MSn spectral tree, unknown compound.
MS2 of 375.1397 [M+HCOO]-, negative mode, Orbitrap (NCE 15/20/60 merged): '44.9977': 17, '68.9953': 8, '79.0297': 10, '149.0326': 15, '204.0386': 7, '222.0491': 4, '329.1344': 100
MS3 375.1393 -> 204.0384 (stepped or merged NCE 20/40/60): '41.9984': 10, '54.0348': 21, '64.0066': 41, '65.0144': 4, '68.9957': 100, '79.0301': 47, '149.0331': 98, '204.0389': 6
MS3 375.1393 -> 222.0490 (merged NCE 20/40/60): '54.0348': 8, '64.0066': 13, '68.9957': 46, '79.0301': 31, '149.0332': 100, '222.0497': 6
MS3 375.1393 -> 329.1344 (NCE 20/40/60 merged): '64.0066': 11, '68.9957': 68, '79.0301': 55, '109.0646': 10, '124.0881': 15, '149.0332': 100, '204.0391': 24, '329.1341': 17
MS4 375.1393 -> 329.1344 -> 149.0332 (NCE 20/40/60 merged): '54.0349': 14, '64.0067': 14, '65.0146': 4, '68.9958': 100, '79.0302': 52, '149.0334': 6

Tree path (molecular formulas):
C14H18F3N6O3- -(CH2O2)-> C13H16F3N6O- -(C8H12N4O)-> C5H4F3N2-
{"formula": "C13H17F3N6O", "smiles": "CCc1nn(C)cc1NC(=O)NCc1cc(C(F)(F)F)nn1C"}
